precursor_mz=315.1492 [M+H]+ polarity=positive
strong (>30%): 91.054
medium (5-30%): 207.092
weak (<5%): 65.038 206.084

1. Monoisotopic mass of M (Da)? 314.1419
2. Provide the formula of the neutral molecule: C21H18N2O
3. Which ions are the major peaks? 207.092 C14H11N2+; 91.054 C7H7+
4. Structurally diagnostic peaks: 91.054 = benzyl/tropylium
5. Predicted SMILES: OC(c1ccccc1)c1nc2ccccc2n1Cc1ccccc1
6. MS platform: Orbitrap ID-X
7. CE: NCE 60
